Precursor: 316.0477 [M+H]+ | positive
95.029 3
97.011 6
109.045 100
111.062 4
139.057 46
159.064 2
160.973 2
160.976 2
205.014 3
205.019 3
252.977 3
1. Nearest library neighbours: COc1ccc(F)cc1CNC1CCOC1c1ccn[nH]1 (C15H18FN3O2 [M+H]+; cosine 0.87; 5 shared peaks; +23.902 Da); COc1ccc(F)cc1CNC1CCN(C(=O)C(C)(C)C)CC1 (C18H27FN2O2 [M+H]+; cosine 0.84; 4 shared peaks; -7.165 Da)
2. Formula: C13H14FNO3S2
3. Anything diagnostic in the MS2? 109.045 = fluorobenzyl
4. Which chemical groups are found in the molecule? methoxy, sulfonamide, benzene ring, thiophene, aryl fluoride
5. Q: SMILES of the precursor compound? COc1ccc(F)cc1CN(C)S(=O)(=O)c1cccs1
6. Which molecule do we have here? N-[(5-fluoro-2-methoxyphenyl)methyl]-N-methylthiophene-2-sulfonamide
7. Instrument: Bruker timsTOF Pro 2
8. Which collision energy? 40 eV
9. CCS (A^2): 159.7
